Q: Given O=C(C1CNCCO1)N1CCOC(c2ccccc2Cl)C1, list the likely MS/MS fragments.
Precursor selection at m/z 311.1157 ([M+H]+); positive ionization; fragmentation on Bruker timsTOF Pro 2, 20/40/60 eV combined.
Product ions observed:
86.060|55% [C4H8NO+]
103.055|3% [C8H7+]
118.066|3% [C8H8N+]
125.016|3% [C7H6Cl+]
130.065|5% [C9H8N+]
144.081|4% [C10H10N+]
145.088|2%
154.041|2% [C8H9ClN+]
180.058|6% [C10H11ClN+]
198.069|29% [C10H13ClNO+]
210.069|8% [C11H13ClNO+]
282.088|2% [C14H17ClNO3+]
293.105|2% [C15H18ClN2O2+]
311.116|100% [C15H20ClN2O3+]
Ion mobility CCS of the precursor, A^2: 172.8
